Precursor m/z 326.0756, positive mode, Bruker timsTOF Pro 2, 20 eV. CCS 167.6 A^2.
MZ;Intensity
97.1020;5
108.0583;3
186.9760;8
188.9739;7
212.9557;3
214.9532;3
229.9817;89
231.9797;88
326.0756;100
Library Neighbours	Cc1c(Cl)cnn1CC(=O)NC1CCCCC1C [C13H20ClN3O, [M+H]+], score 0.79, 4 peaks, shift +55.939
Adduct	[M+H]+
Formula	C15H20BrNO2
Fragments	229.9817 C8H9BrNO2+, 186.9760 C7H8BrO+, 108.0583 C7H8O+, 97.1020 C7H13+
Groups	amide; methoxy; benzene ring; aryl bromide
Smiles	COc1ccc(Br)c(C(=O)NC2CCC(C)CC2)c1
Name	2-bromo-5-methoxy-N-(4-methylcyclohexyl)benzamide
